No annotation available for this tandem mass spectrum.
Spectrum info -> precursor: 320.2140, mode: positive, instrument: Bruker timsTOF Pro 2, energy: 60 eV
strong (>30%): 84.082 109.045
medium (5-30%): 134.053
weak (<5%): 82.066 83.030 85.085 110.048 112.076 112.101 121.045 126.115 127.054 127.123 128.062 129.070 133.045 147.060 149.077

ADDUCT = [M+H]+
NEUTRAL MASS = 319.2060
PRECURSOR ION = C18H27FN3O+
FRAGMENTS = 134.053 C9H7F+, 109.045 C7H6F+, 84.082 C5H10N+
DIAGNOSTIC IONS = 109.045 = fluorobenzyl; 84.082 = tetrahydropyridinium (piperidine type)
FORMULA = C18H26FN3O
RDBE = 7
GROUPS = tertiary amine, urea, benzene ring, piperidine, aryl fluoride
SMILES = CN(C)C1CCCN(C(=O)NC2CC(c3cccc(F)c3)C2)C1
NAME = 3-(dimethylamino)-N-[(1r,3r)-3-(3-fluorophenyl)cyclobutyl]piperidine-1-carboxamide
